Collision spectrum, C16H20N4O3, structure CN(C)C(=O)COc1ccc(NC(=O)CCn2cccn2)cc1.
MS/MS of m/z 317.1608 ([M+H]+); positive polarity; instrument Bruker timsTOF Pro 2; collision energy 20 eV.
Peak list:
+++ [30-100%]:
123.0559 [C6H7N2O+]; 249.1241 [C13H17N2O3+]
++ [5-30%]:
317.1608 [C16H21N4O3+]; 176.0712 [C10H10NO2+]; 231.1136 [C13H15N2O2+]
+ [0-5%]:
163.0632; 204.0667 [C11H10NO3+]; 69.0450 [C3H5N2+]
Ion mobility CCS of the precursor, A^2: 182.5
